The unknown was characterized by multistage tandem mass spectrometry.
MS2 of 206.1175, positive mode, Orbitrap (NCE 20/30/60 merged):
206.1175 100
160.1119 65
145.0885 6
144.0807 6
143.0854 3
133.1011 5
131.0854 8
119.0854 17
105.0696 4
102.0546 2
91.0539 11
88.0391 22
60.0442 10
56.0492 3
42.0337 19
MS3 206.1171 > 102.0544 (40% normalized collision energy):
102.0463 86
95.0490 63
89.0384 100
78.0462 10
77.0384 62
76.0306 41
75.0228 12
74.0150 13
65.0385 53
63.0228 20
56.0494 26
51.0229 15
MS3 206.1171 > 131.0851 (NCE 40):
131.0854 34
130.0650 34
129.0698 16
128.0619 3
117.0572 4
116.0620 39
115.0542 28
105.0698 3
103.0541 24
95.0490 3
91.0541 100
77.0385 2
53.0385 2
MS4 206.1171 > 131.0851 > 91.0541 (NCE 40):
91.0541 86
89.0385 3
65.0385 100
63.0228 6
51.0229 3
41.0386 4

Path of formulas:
C12H16NO2+ -(C8H8)-> C4H8NO2+
C12H16NO2+ -(C2H5NO2)-> C10H11+ -(C3H4)-> C7H7+
Adduct:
[M+H]+
Empirical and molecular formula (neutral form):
C12H15NO2
Resolved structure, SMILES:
Cc1cccc2c1CCN(CC(=O)O)C2
